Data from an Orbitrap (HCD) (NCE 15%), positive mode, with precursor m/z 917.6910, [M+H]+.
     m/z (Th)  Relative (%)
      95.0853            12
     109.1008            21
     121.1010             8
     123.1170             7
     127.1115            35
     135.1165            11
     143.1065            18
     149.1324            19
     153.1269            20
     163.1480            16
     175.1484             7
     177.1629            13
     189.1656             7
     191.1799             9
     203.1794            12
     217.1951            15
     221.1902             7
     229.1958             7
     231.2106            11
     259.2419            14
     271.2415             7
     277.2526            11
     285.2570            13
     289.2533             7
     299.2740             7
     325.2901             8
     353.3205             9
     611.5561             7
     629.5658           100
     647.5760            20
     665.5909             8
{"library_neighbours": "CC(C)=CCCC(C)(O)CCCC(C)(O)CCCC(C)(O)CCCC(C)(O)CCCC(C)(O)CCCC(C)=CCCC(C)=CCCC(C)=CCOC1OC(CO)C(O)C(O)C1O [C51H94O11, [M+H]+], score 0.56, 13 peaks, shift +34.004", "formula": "C51H96O13", "fragments": "217.1951 C16H25+, 203.1794 C15H23+, 177.1629 C13H21+, 153.1269 C10H17O+, 149.1324 C11H17+, 135.1165 C10H15+, 127.1115 C8H15O+, 109.1008 C8H13+", "class": "Lipids and lipid-like molecules > Prenol lipids > Polyterpenoids", "smiles": "CC(C)=CCCC(C)(O)CCCC(C)(O)CCCC(C)(O)CCCC(C)(O)CCCC(C)(O)CCCC(C)(O)C(O)CCC(C)=CCCC(C)=CCOC1OC(CO)C(O)C(O)C1O"}
